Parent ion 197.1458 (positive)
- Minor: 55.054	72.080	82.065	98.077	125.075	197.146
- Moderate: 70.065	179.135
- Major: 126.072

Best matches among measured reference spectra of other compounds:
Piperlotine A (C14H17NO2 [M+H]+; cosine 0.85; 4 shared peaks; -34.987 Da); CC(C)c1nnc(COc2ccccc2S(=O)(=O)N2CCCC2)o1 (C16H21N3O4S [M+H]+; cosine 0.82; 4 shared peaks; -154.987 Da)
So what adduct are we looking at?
[M+H-H2O]+
Q: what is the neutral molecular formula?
C9H19BN2O3
Identify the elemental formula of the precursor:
C9H18BN2O2+
Deduced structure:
CC(C)C(N)C(=O)N1CCCC1B(O)O
Molecule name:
Talabostat
MS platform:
Orbitrap ID-X
CE:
30% (normalized)
